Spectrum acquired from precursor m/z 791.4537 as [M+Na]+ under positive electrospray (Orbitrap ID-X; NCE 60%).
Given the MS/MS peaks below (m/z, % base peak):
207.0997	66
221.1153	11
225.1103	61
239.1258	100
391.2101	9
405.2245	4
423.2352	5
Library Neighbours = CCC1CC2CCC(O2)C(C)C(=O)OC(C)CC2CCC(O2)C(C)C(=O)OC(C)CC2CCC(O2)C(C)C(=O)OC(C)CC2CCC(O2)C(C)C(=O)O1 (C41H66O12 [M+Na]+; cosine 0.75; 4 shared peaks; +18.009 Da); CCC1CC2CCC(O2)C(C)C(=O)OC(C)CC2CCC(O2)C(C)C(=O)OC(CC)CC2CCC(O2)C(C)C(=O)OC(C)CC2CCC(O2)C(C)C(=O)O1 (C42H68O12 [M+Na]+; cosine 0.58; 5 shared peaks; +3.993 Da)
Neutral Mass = 768.4660
Formula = C41H68O13
Class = Tetracarboxylic acids and derivatives
Groups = carboxylic acid; ester; alcohol
Smiles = CCC(O)CC1CCC(C(C)C(=O)OC(C)CC2CCC(C(C)C(=O)OC(C)CC3CCC(C(C)C(=O)OC(C)CC4CCC(C(C)C(=O)O)O4)O3)O2)O1
